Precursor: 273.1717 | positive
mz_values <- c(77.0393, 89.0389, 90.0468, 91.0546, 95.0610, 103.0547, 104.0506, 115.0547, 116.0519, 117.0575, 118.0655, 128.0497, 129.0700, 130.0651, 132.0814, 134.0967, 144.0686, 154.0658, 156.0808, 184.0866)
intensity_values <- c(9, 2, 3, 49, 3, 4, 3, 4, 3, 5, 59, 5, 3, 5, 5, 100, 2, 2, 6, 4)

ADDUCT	[M+H]+
FORMULA	C15H20N4O
DIAGNOSTIC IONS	91.0546 = benzyl/tropylium, 77.0393 = phenyl
SMILES	Cc1cc(NC(=O)C(c2ccccc2)N(C)C)n(C)n1
INSTRUMENT	Bruker timsTOF Pro 2
COLLISION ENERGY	60 eV
CCS	162.2
